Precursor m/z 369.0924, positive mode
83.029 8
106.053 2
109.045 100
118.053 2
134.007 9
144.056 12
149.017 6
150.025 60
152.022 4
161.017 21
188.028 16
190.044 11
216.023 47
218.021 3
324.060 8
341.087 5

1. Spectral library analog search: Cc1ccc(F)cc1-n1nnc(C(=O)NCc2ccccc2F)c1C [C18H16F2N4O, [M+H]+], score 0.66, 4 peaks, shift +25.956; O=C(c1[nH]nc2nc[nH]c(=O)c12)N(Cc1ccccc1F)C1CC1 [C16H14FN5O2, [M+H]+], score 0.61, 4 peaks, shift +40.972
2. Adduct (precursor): [M+H]+
3. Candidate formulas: C17H13FN6OS (-1.2 ppm), C12H8F4N10 (-5.0 ppm), C10H18FN6O4PS (+5.3 ppm), C14H14ClF5N4 (+6.5 ppm); 152 CHNOPSFCl formulas within 10 ppm
4. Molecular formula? C17H13FN6OS
5. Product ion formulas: 109.045 C7H6F+
6. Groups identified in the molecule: amide, thioether, benzene ring, pyrimidine, aryl fluoride
7. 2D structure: c12ccccc1nc(SCC(=O)NCc1ccccc1F)n1nnnc21
8. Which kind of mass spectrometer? Bruker timsTOF Pro 2
9. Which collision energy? 20/40/60 eV combined
10. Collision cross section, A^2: 185.2
